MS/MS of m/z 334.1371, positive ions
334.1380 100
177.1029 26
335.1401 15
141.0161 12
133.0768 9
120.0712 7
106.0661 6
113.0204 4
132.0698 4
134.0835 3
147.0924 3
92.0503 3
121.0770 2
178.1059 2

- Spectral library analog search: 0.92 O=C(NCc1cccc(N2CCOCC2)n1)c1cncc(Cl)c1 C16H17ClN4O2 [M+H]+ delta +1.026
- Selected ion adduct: [M+H]+
- State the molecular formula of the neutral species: C17H17F2N3O2
- Annotate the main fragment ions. 141.0161 C7H3F2O+; 113.0204 C6H3F2+
- Proposed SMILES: C1CN(c2cccc(CNC(=O)c3cc(F)ccc3F)n2)CCO1
- MS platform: Bruker timsTOF Pro 2
- Collision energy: 20/40/60 eV combined
